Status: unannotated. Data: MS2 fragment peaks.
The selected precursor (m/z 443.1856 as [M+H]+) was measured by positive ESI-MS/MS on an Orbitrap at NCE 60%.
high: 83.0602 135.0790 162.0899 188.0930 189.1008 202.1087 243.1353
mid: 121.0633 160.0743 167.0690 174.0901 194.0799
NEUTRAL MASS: 442.1787
PRECURSOR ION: C21H27N6O3S+
FRAGMENTS: 243.1353 C12H15N6+, 202.1087 C10H12N5+, 189.1008 C9H11N5+, 188.0930 C9H10N5+, 162.0899 C8H10N4+, 160.0743 C8H8N4+, 135.0790 C7H9N3+, 83.0602 C4H7N2+
FORMULA: C21H26N6O3S
RDBE: 12
GROUPS: methoxy, aniline nitrogen, sulfonamide, benzene ring, piperazine, imidazole, pyrimidine
SMILES: COc1cc(S(=O)(=O)N2CCN(c3cc(-n4ccnc4C)ncn3)CC2)c(C)cc1C
